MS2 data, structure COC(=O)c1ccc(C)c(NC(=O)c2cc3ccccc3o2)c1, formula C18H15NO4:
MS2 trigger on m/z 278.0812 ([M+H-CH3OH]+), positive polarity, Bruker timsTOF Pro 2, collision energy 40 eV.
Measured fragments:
>30% at m/z 145.029 [C9H5O2+].
5-30% at m/z 77.039 [C6H5+] 89.039 [C7H5+] 131.050 [C9H7O+] 194.097 [C14H12N+] 207.069 [C14H9NO+] 222.094 [C15H12NO+].
<5% at m/z 79.055 104.050 [C7H6N+] 193.088 [C14H11N+] 221.084 [C15H11NO+] 250.087 [C16H12NO2+].
Ion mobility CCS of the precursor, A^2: 164.4
